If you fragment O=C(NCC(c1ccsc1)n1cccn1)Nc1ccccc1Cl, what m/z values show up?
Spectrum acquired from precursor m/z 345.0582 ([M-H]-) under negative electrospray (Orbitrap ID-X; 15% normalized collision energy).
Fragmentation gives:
<Mz>41.9980 126.0108 169.0165 218.0385 277.0198 345.0572</Mz>
<intensity>142 999 60 29 30 65</intensity>
